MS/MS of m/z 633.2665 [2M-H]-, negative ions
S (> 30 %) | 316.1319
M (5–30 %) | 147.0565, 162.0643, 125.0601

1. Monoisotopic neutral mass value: 317.1376
2. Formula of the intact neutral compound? C16H19N3O4
3. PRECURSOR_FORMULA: C32H37N6O8-
4. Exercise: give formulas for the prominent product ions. 316.1319 C16H18N3O4-, 147.0565 C8H7N2O-, 125.0601 C7H9O2-
5. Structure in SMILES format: O=C(NC1CCC(C(=O)O)CC1)c1cn(C)nc1-c1ccco1
6. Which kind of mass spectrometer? Bruker timsTOF Pro 2
7. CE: stepped 20/40/60 eV
8. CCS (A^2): 264.0
